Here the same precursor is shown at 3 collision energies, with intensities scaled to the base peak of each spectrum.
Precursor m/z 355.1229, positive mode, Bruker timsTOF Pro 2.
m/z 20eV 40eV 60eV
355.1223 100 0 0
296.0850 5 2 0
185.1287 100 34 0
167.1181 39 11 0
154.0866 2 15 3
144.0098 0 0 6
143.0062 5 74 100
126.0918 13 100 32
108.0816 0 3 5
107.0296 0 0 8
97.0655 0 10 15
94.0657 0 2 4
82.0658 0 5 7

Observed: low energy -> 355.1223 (C17H21ClFN2O3+) base peak; high energy -> 143.0062 (C7H5ClF+) base peak.
The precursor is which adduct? [M+H]+
Assign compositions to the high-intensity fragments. 185.1287 C9H17N2O2+, 167.1181 C9H15N2O+, 154.0866 C8H12NO2+, 143.0062 C7H5ClF+, 126.0918 C7H12NO+, 97.0655 C6H9O+
Which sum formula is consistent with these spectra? C17H20ClFN2O3
Resolved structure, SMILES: c1cc(CC(=O)N2CC3COCCC3(C(=O)NC)C2)c(Cl)cc1F
Which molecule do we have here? (3aR,7aR)-2-[2-(2-chloro-4-fluorophenyl)acetyl]-N-methyl-octahydropyrano[3,4-c]pyrrole-7a-carboxamide
